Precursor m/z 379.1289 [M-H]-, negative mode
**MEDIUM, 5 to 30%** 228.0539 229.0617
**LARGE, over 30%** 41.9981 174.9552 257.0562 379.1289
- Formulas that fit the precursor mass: C16H20F4N2O4 (+0.7 ppm), C18H24ClF3O3 (-1.1 ppm), C12H25ClF3N4O2P (+1.6 ppm), C12H19F3N8OS (+1.9 ppm), C21H20N2O5 (-2.7 ppm); 65 CHNOPSFCl formulas within 5 ppm
- Identify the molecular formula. C21H20N2O5
- Major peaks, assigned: 257.0562 C13H9N2O4-, 228.0539 C12H8N2O3-, 41.9981 CNO-
- Diagnostic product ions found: 41.9981 = cyanate
- Structure, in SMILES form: CC1=C(C(=O)OCCc2ccccc2)C(c2ccc3c(c2)OCO3)NC(=O)N1
- MS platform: Orbitrap ID-X
- CE: NCE 30%
